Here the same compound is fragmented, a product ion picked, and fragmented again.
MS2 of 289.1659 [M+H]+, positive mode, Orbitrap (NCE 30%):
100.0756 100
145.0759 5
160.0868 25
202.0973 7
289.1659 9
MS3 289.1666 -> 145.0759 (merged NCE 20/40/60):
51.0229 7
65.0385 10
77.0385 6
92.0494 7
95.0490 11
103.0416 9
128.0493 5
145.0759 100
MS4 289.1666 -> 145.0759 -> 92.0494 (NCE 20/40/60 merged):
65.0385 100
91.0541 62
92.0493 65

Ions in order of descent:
C15H21N4O2+ -(C6H12N2O2)-> C9H9N2+ -(C3H3N)-> C6H6N+
Assigned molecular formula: C15H20N4O2
Proposed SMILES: Cn1c(CNC(=O)CN2CCOCC2)nc2ccccc21
Compound: N-[(1-methylbenzimidazol-2-yl)methyl]-2-morpholin-4-ylacetamide
